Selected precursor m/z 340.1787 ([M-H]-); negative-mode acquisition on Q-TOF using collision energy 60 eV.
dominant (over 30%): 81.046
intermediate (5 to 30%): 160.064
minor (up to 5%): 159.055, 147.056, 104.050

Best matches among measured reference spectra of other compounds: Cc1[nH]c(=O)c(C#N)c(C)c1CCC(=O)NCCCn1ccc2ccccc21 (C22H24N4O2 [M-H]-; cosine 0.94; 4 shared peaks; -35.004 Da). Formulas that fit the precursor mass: C18H23N5O2 (+2.3 ppm), C14H28FNO7 (+2.9 ppm), C17H28ClN3O2 (-3.0 ppm), C15H27ClF3N3 (+4.2 ppm), C12H28ClN5O4 (+8.8 ppm); 32 CHNOPSFCl formulas within 10 ppm. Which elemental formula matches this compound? C18H23N5O2. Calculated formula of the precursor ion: C18H22N5O2-. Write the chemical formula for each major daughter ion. 159.055 C9H7N2O-; 147.056 C8H7N2O-; 81.046 C4H5N2-. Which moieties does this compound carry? amide; nitrile; pyridine; imidazole. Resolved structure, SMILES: Cc1[nH]c(=O)c(C#N)c(C)c1CCC(=O)NCCCn1ccnc1C.
